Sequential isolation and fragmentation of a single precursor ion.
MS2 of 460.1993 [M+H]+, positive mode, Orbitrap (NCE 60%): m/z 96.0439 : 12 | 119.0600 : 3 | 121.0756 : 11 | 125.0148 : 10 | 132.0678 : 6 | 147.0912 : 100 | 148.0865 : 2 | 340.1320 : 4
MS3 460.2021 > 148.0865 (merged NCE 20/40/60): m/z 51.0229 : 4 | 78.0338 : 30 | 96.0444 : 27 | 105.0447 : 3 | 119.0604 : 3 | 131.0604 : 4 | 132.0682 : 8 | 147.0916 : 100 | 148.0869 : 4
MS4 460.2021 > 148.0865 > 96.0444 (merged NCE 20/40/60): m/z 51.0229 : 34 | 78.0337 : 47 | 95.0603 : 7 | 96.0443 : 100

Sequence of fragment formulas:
C25H27ClN7+ -(C17H17ClN4)-> C8H10N3+
Composition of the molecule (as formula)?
C25H26ClN7
Based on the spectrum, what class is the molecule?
Organoheterocyclic compounds > Diazinanes > Piperazines
Name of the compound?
1-{2-[(4-CHLOROPHENYL)METHYL]-5H,6H,7H,8H-[1,2,4]TRIAZOLO[3,2-B]QUINAZOLIN-9-YL}-4-(PYRIDIN-2-YL)PIPERAZINE
Predicted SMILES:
n1c2c(c(N3CCN(c4ccccn4)CC3)n3nc(Cc4ccc(Cl)cc4)nc13)CCCC2
